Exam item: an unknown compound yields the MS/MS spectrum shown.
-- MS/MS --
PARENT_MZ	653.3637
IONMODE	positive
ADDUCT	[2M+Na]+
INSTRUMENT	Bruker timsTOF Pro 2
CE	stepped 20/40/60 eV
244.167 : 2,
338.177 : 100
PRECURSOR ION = C32H58N2NaO6S2+
FRAGMENTS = 338.177 C16H29NNaO3S+
FORMULA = C16H29NO3S
RDBE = 3
SMILES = CCS(=O)(=O)C1CCN(C(=O)C2(C)CCCCCC2)CC1
